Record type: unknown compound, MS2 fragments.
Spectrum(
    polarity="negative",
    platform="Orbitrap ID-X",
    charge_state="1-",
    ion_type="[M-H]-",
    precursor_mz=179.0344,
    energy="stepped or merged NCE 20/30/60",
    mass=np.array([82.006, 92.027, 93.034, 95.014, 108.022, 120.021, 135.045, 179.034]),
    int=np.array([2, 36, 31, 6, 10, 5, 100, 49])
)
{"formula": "C9H8O4", "class": "Organic oxygen compounds > Organooxygen compounds > Carbonyl compounds", "smiles": "CC(=O)c1ccc(O)c(C(=O)O)c1", "name": "5-Acetylsalicylic acid"}
